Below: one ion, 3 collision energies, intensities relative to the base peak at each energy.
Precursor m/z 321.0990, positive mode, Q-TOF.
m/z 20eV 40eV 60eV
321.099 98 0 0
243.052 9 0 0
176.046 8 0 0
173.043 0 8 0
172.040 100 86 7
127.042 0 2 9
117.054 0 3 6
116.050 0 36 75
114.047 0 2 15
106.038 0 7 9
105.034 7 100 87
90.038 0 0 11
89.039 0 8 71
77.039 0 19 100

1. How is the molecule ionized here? [M+H]+
2. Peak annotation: 116.050 C8H6N+; 77.039 C6H5+
3. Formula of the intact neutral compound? C17H12N4O3
4. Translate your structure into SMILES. COc1ncccc1-c1noc(-c2cc(-c3ccccc3)on2)n1
5. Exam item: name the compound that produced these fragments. 2-methoxy-3-[5-(5-phenyl-1,2-oxazol-3-yl)-1,2,4-oxadiazol-3-yl]pyridine
